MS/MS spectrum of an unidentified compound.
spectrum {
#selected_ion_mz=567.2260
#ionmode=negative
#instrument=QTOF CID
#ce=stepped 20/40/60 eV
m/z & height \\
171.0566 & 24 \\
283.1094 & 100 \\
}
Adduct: [2M-H]-
Fragments: 283.1094 C16H15N2O3-, 171.0566 C10H7N2O-
Formula: C16H16N2O3
Rdbe: 10
Smiles: OC(=O)CC(NC(=O)c1ccc2ncccc2c1)C1CC1
Name: 3-cyclopropyl-3-[(quinolin-6-yl)formamido]propanoic acid
